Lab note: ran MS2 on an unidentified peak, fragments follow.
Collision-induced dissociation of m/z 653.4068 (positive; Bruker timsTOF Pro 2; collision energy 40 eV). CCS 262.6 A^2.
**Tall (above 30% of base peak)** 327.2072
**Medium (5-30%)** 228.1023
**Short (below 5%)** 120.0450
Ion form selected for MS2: [2M+H]+. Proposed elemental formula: C20H26N2O2. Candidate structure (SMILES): CCc1ccc(CNc2ccc(C(=O)N3CCCCC3C)cc2)o1.
